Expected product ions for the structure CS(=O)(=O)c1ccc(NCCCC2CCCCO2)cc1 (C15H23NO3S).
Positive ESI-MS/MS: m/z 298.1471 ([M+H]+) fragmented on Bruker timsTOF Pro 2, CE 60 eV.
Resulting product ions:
mass | Height | assignment
184.044 | 16 | C8H10NO2S+
130.066 | 10 | C9H8N+
105.058 | 100 | C7H7N+
104.050 | 27 | C7H6N+
93.058 | 18 | C6H7N+
79.055 | 10 | C6H7+
71.050 | 11 | C4H7O+
67.055 | 9 | C5H7+
CCS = 176.0
